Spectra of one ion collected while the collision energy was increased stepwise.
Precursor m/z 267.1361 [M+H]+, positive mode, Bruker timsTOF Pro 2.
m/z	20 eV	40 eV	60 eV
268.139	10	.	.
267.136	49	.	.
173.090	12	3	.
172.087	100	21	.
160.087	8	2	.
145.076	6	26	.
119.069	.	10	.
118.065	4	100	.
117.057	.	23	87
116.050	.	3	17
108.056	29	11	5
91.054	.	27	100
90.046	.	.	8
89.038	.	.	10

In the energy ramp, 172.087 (C10H10N3+) starts as the base peak and 91.054 (C7H7+) ends as it.
formula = C14H14N6
smiles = N(Cc1ccc(-n2cncn2)c(C)c1)c1ncccn1
name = N-{[3-methyl-4-(1H-1,2,4-triazol-1-yl)phenyl]methyl}pyrimidin-2-amine
